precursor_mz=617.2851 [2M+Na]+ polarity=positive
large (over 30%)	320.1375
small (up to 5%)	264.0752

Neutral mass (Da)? 297.1477. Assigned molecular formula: C17H19N3O2. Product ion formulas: 320.1375 C17H19N3NaO2+, 264.0752 C13H11N3NaO2+. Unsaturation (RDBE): 10. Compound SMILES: C#Cc1cccc(NC(=O)CCc2nc(C(C)(C)C)no2)c1. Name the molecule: 3-(3-tert-butyl-1,2,4-oxadiazol-5-yl)-N-(3-ethynylphenyl)propanamide. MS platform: Bruker timsTOF Pro 2. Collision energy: stepped 20/40/60 eV. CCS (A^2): 234.8.
